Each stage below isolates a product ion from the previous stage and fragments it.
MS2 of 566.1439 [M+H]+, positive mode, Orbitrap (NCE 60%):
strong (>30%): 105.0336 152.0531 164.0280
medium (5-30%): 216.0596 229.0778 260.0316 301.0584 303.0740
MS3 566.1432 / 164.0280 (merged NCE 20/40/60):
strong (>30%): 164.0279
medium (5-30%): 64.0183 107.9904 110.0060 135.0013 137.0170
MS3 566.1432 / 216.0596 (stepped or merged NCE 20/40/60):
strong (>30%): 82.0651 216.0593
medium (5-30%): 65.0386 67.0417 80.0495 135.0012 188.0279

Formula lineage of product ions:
C29H24N7O2S2+, minus C22H18N4O2S gives C7H6N3S+
C29H24N7O2S2+, minus C18H14N4O2S gives C11H10N3S+
Q: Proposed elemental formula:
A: C29H23N7O2S2
Q: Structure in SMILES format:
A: O=C(c1ccccc1)c1ccc2nc(NC(=O)c3csc(C4CCN(c5ncnc6ccsc56)CC4)n3)[nH]c2c1
